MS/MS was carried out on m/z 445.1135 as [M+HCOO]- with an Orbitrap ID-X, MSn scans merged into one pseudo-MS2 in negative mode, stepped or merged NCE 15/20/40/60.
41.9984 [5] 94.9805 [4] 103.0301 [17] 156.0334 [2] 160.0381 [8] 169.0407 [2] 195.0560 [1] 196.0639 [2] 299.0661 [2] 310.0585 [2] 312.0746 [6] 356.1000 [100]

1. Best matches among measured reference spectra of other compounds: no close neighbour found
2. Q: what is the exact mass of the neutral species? 400.1147
3. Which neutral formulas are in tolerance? C10H24F3N4O5PS (-1.0 ppm), C20H15F3N4O2 (+1.5 ppm), C14H25FN2O6S2 (+3.7 ppm), C12H20ClF3N8S (-4.8 ppm); 97 CHNOPSFCl formulas within 5 ppm
4. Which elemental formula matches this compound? C20H15F3N4O2
5. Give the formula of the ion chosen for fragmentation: C21H16F3N4O4-
6. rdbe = 14
7. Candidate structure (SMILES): CC(=O)C1=C(C)N(c2cccc(C(F)(F)F)c2)C(=O)NC1c1ccc(C#N)nc1
